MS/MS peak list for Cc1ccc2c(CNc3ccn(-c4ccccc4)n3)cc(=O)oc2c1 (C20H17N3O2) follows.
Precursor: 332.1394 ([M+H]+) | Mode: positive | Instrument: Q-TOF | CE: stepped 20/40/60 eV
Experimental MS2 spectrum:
332.140 1.00 [C20H18N3O2+]
159.080 0.46
186.067 0.43
145.066 0.38 [C10H9O+]
158.072 0.25 [C9H8N3+]
304.145 0.17 [C19H18N3O+]
135.081 0.14
91.055 0.14
115.055 0.12 [C9H7+]
131.061 0.11
224.082 0.09 [C13H10N3O+]
117.071 0.09 [C9H9+]
77.039 0.08 [C6H5+]
143.061 0.08 [C9H7N2+]
104.050 0.08
92.052 0.07
118.065 0.06
121.066 0.06
CCS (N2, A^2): 178.6
